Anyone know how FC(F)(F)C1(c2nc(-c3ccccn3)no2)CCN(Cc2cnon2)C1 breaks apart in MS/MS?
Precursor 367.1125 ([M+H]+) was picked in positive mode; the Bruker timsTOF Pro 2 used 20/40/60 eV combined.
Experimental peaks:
mz | Relative intensity | label
--- | --- | ---
367.113 | 999 | C15H14F3N6O2+
297.096 | 528 | C13H12F3N4O+
150.053 | 451 | C6H7F3N+
137.021 | 400 | 
285.096 | 274 | C12H12F3N4O+
78.034 | 217 | C5H4N+
109.026 | 216 | C4H4F3+
132.056 | 204 | C7H6N3+
256.070 | 191 | C11H9F3N3O+
265.090 | 177 | C12H11F2N4O+
89.020 | 154 | C4H3F2+
245.084 | 110 | C12H10FN4O+
146.039 | 104 | 
257.079 | 55 | 
117.015 | 43 | 
120.056 | 38 | C6H6N3+
277.090 | 35 | 
